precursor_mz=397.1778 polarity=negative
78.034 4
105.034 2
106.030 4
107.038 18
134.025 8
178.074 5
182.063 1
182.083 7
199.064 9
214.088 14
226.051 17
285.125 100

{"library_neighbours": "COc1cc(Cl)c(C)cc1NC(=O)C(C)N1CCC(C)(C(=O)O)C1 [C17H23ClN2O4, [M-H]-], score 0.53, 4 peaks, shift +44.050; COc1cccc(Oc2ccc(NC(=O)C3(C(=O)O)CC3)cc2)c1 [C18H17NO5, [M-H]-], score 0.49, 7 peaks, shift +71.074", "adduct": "[M-H]-", "candidate_formulas": "C22H26N2O5 (+2.3 ppm), C17H27ClN6O3 (+4.4 ppm), C19H30N2O5S (-6.2 ppm); 99 CHNOPSFCl formulas within 10 ppm", "formula": "C22H26N2O5", "name": "N-[4-(2-methoxyphenoxy)phenyl]-2-[(oxan-4-yl)formamido]propanamide", "smiles": "COc1ccccc1Oc1ccc(NC(=O)C(C)NC(=O)C2CCOCC2)cc1", "instrument": "Bruker timsTOF Pro 2", "collision_energy": "40 eV", "ccs": "218.1"}
